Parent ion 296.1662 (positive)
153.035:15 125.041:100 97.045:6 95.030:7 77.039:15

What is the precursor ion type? [M+H]+. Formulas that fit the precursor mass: C16H22FNO3 (+1.9 ppm), C11H23ClFN5O (+4.8 ppm), C10H23FN5O2P (+5.4 ppm), C9H19F2N7O2 (+7.1 ppm), C9H25N7S2 (-8.0 ppm); 17 CHNOPSFCl formulas within 10 ppm. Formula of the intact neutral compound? C16H22FNO3. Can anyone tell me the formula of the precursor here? C16H23FNO3+. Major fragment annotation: 153.035 C8H6FO2+; 125.041 C7H6FO+; 97.045 C6H6F+; 95.030 C6H4F+; 77.039 C6H5+. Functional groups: carboxylic acid; alcohol; tertiary amine; benzene ring; pyrrolidine; aryl fluoride. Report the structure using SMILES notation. CCCC1(CO)CCN(Cc2ccc(C(=O)O)cc2F)C1. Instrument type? Bruker timsTOF Pro 2. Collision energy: 60 eV. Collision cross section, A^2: 170.6.
